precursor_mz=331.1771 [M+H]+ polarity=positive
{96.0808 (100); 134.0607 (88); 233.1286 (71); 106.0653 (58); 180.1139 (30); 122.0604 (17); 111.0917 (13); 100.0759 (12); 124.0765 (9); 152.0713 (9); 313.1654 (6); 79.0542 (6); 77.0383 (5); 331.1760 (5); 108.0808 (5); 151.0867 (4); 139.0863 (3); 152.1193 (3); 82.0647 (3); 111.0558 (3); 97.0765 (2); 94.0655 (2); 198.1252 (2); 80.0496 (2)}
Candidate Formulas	C11H28Cl2N6O (-1.0 ppm), C14H23FN4O4 (-1.5 ppm), C17H22N4O3 (+1.9 ppm), C9H27ClN8OS (-5.7 ppm); 38 CHNOPSFCl formulas within 10 ppm
Formula	C17H22N4O3
Fragments	233.1286 C13H17N2O2+; 180.1139 C9H14N3O+; 134.0607 C8H8NO+; 122.0604 C7H8NO+; 111.0917 C6H11N2+; 106.0653 C7H8N+; 100.0759 C5H10NO+; 96.0808 C6H10N+
Smiles	Cc1ccc(CC(=O)N2CCCC(O)(Cc3nc(C)no3)C2)cn1
Name	1-{3-hydroxy-3-[(3-methyl-1,2,4-oxadiazol-5-yl)methyl]piperidin-1-yl}-2-(6-methylpyridin-3-yl)ethan-1-one
Instrument	Bruker timsTOF Pro 2
Collision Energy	40 eV
Ccs	174.9
